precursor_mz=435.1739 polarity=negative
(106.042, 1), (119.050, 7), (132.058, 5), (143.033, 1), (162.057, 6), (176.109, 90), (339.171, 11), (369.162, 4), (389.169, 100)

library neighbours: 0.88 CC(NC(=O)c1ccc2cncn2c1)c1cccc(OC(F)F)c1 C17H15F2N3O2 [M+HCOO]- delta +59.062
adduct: [M+HCOO]-
formula: C21H24F2N2O3
precursor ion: C22H25F2N2O5-
fragments: 389.169 C21H23F2N2O3-; 369.162 C21H22FN2O3-; 339.171 C20H23N2O3-; 162.057 C9H8NO2-; 132.058 C9H8O-; 119.050 C8H7O-
smiles: CC(NC(=O)N1CCC(c2ccc(O)cc2)CC1)c1cccc(OC(F)F)c1
instrument: Bruker timsTOF Pro 2
collision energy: 20/40/60 eV combined
ccs: 200.8
